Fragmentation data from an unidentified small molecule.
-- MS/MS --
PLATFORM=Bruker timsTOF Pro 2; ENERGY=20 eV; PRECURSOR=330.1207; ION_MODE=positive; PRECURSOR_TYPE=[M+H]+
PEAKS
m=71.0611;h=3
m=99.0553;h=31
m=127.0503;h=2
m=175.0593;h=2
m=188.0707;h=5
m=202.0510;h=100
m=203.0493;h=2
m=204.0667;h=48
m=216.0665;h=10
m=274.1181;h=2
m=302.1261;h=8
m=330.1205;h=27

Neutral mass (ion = [M+H]+): 330.1207 - 1.0073 = 329.1134 Da.
Formula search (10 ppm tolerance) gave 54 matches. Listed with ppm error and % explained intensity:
C15H15N5O4 +3.1 ppm, 99%
C13H17F2N5OS +3.8 ppm, 100%
C13H12FN9O -4.4 ppm, 100%
Tie-break: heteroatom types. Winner C15H15N5O4 (+3.1 ppm, RDBE 11); runner-up C13H12FN9O needs more element kinds.
Annotated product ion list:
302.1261 C14H16N5O3+, loss of carbon monoxide (CO)
99.0553 C4H7N2O+, loss of C11H9N3O3
Which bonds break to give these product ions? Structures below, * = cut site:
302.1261 *CN(CCN*)C(=O)c1cn(-c2ccc3c(c2)OCCO3)nn1
99.0553 *N1CCNC(=O)C1
Formula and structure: C15H15N5O4; O=C1CN(C(=O)c2cn(-c3ccc4c(c3)OCCO4)nn2)CCN1
